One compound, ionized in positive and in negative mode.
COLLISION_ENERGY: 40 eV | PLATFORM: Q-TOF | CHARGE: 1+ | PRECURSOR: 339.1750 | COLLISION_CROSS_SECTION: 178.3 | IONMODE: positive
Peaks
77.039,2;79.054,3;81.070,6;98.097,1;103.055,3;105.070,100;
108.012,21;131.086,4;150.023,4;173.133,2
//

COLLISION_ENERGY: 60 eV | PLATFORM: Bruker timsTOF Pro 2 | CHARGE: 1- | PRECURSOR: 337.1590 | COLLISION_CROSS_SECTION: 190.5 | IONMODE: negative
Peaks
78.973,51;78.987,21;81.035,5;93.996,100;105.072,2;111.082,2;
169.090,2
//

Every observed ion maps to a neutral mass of 338.1677 from 339.1750 as [M+H]+; 338.1663 from 337.1590 as [M-H]-.
formula	C17H26N2O3S
fragments	from the [M-H]- precursor, 93.996 CH4NO2S-; 78.987 CH3O2S-; 78.973 HNO2S-
smiles	Cc1cccc(C2(CNC(=O)CCNS(C)(=O)=O)CCCC2)c1
